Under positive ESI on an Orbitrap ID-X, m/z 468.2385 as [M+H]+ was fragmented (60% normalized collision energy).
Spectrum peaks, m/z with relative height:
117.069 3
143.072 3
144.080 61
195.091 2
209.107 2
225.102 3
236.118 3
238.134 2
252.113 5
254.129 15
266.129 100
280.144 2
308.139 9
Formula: C28H29N5O2
Name: N-[2-(1H-INDOL-3-YL)ETHYL]-3-{6-METHOXY-3,4-DIMETHYL-1-PHENYL-1H-PYRAZOLO[3,4-B]PYRIDIN-5-YL}PROPANAMIDE
Smiles: COc1nc2c(c(C)nn2-c2ccccc2)c(C)c1CCC(=O)NCCc1c[nH]c2ccccc12
